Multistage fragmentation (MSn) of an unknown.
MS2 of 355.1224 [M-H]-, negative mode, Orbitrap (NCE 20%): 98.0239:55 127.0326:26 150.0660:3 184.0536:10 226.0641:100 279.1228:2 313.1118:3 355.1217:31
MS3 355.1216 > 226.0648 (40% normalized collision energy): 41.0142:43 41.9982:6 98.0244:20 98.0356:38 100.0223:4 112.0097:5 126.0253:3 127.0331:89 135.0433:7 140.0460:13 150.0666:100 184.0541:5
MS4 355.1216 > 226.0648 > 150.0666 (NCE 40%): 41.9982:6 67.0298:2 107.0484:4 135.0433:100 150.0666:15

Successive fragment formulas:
C18H19N4O2S- -(C9H7N)-> C9H12N3O2S-
Predicted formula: C18H20N4O2S. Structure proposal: CC(=O)NC(Cc1c[nH]c2ccccc12)C(=O)Nc1nc(C)c(C)s1.
